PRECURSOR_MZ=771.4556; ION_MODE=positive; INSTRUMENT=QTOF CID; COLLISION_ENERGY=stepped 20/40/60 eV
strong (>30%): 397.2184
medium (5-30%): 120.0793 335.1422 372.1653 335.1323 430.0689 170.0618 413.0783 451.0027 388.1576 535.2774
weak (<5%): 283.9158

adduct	[2M+Na]+
formula	C20H30N4O3
name	4-{1-[6-(cyclopentylmethoxy)pyrazin-2-yl]piperidine-4-carbonyl}morpholine
smiles	O=C(C1CCN(c2cncc(OCC3CCCC3)n2)CC1)N1CCOCC1
